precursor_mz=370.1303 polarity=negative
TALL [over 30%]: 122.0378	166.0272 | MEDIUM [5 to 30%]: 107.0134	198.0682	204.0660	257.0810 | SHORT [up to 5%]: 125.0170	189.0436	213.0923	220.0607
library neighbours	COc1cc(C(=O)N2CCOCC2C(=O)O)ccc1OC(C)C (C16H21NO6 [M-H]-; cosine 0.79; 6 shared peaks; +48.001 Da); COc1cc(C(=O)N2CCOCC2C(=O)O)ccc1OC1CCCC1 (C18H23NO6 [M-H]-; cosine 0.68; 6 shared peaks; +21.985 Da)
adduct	[M-H]-
neutral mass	371.1369
candidate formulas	C20H21NO6 (+1.9 ppm), C15H22ClF4N3O (-3.2 ppm), C15H22ClN5O4 (+4.2 ppm); 82 CHNOPSFCl formulas within 10 ppm
formula	C20H21NO6
precursor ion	C20H20NO6-
fragments	213.0923 C14H13O2-, 204.0660 C11H10NO3-, 198.0682 C13H10O2-, 122.0378 C7H6O2-
smiles	COc1cc(C(=O)N2CCOCC2C(=O)O)ccc1OCc1ccccc1
instrument	Bruker timsTOF Pro 2
collision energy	40 eV
ccs	187.7
